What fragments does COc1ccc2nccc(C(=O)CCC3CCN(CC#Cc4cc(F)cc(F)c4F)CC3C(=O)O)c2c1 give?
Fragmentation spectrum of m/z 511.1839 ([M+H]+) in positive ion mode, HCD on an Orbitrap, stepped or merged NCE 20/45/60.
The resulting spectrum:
strong (>30%): 169.0261
medium (5-30%): 95.0729 114.0913 158.0602 160.0758 186.0551 202.0865 212.0684 250.0840 266.1501 268.1335 511.1837
